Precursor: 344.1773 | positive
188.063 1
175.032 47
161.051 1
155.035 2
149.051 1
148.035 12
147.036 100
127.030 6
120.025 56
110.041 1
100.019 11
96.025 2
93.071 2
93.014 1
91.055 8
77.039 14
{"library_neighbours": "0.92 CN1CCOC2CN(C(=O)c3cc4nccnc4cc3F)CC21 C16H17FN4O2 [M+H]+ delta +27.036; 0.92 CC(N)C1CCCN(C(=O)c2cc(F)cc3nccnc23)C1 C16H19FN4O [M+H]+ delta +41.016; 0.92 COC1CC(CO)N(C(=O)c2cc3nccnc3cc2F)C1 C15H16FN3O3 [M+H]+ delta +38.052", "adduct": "[M+H]+", "formula": "C19H22FN3O2", "fragments": "175.032 C9H4FN2O+, 147.036 C8H4FN2+, 127.030 C8H3N2+", "smiles": "C1(OCC)CC(N(C)C(=O)c2cc3nccnc3cc2F)C12CCC2", "instrument": "Bruker timsTOF Pro 2", "collision_energy": "60 eV", "ccs": "181.5"}
